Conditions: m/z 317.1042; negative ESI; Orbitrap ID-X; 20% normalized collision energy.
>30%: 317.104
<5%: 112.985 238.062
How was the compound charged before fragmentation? [M-H]-
Candidate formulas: C14H19FO7 (0.0 ppm), C18H14N4O2 (-0.6 ppm), C13H22F4S2 (+4.9 ppm); 33 CHNOPSFCl formulas within 5 ppm
Provide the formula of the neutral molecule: C18H14N4O2
What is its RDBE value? 14
Canonical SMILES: O=C(Nc1ccccc1NC(=O)c1cccnc1)c1cccnc1
Library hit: N,N'-(1,2-phenylene)dinicotinamide
